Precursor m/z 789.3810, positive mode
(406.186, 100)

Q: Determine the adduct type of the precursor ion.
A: [2M+Na]+
Q: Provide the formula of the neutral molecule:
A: C20H25N5O3
Q: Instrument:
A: Bruker timsTOF Pro 2
Q: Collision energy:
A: stepped 20/40/60 eV
Q: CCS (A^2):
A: 269.2
